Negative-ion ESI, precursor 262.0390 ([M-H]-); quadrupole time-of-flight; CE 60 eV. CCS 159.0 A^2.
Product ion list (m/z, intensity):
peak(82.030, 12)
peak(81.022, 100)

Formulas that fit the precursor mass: C9H13NO6S (-0.3 ppm), C12H10ClN3O2 (+0.5 ppm), C7H15F2NO3S2 (+0.5 ppm), C7H11Cl2N7 (+3.7 ppm), C5H15ClFN5S2 (+8.1 ppm); 33 CHNOPSFCl formulas within 10 ppm. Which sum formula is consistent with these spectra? C12H10ClN3O2. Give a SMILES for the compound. O=C(Cn1ncccc1=O)Nc1cccc(Cl)c1. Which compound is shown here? N-(3-chlorophenyl)-2-(6-oxo-1,6-dihydropyridazin-1-yl)acetamide.
